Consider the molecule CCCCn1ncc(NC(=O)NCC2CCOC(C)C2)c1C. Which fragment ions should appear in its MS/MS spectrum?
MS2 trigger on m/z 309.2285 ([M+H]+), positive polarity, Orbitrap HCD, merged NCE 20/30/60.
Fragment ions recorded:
S [30-100%]:
124.050 [C5H6N3O+], 154.134 [C8H16N3+], 180.113 [C9H14N3O+], 309.228 [C16H29N4O2+]
M [5-30%]:
57.070 [C4H9+], 81.044 [C4H5N2+], 95.085 [C7H11+], 130.123 [C7H16NO+]
